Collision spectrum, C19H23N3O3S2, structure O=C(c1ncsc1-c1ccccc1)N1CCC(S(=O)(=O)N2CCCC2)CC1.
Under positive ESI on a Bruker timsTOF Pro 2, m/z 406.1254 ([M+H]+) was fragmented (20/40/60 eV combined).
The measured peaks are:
Abundant [> 30 %] | 188.017 [C10H6NOS+]
Less abundant [5–30 %] | 133.011, 160.022 [C9H6NS+], 271.091 [C15H15N2OS+], 406.126 [C19H24N3O3S2+]
Low abundance [≤ 5 %] | 89.039, 161.006, 217.044 [C11H9N2OS+]
Collision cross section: 191.6
